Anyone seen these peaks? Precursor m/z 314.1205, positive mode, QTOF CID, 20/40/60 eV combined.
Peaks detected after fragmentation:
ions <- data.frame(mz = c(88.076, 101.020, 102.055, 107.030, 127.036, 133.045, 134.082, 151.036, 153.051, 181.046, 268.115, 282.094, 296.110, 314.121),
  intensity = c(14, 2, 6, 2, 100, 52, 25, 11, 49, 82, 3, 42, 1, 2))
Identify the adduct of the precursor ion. [M+H]+. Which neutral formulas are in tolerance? C15H17F2NO4 (+2.1 ppm), C13H22F3NS2 (-4.3 ppm), C10H20FN3O5S (+7.8 ppm); 43 CHNOPSFCl formulas within 10 ppm. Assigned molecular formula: C15H17F2NO4. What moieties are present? carboxylic acid; amide; methoxy; benzene ring; aryl fluoride. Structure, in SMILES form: COCCN(CC(=O)O)C(=O)C1CC1c1c(F)cccc1F.
